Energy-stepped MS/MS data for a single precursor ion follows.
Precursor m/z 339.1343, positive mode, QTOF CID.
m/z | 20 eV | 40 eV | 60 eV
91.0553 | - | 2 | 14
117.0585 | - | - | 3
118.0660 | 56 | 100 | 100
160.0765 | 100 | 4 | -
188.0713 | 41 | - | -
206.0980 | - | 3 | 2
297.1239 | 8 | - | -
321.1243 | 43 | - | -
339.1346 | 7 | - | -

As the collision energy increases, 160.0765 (C10H10NO+) gives way to 118.0660 (C8H8N+) as the dominant ion.
Precursor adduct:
[M+H]+
Determine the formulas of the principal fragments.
321.1243 C19H17N2O3+, 188.0713 C11H10NO2+, 160.0765 C10H10NO+, 118.0660 C8H8N+, 91.0553 C7H7+
Formula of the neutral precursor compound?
C19H18N2O4
Molecular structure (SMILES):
CC(=O)N1c2ccccc2CC1C(=O)NCc1cccc(C(=O)O)c1
